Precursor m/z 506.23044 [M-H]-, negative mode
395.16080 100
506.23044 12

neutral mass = 507.2383
formula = C29H29N7O2
precursor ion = C29H28N7O2-
class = Anilides
smiles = Cc1cc(NC(=O)c2cccc(NC(=O)C=CCN(C)C)c2)ccc1Nc1nccc(-c2cccnc2)n1
name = JNK-IN-8
instrument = Orbitrap ID-X
collision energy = 30% (normalized)
